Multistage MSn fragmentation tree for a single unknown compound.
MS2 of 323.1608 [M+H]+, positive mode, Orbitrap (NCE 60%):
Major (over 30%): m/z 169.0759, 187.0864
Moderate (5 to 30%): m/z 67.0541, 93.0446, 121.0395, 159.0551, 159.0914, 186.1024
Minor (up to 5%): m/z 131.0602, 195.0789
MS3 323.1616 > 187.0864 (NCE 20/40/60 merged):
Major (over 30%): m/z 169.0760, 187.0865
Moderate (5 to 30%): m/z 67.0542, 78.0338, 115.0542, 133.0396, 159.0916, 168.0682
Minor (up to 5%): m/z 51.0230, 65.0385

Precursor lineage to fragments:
C17H19N6O+ -(C6H8N4)-> C11H11N2O+
Question: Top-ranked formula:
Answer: C17H18N6O
Question: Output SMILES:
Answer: NC(=O)c1cnccc1N1CCC(c2nnc3ccccn23)CC1
